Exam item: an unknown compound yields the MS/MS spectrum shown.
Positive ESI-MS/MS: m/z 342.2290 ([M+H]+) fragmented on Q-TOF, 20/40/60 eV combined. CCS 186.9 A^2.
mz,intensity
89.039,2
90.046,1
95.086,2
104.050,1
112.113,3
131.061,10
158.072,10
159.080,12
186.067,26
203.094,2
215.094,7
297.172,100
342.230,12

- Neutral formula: C19H27N5O
- Detected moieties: amide; tertiary amine; benzene ring; piperidine
- Identified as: 1-[4-(dimethylamino)-4-ethylpiperidin-1-yl]-2-[4-(4H-1,2,4-triazol-4-yl)phenyl]ethan-1-one
- Structure, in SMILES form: CCC1(N(C)C)CCN(C(=O)Cc2ccc(-n3cnnc3)cc2)CC1
